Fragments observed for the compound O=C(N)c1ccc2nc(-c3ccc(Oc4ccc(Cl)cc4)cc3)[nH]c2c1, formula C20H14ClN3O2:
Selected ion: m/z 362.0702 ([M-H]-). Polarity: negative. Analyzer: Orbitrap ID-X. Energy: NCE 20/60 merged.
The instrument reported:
180.0691 3 "C12H8N2-"
205.0641 2 "C13H7N3-"
208.0638 18
223.0746 15 "C13H9N3O-"
233.0588 15
251.0692 45 "C14H9N3O2-"
319.0631 3 "C19H12ClN2O-"
344.0583 7 "C20H11ClN3O-"
362.0684 100 "C20H13ClN3O2-"
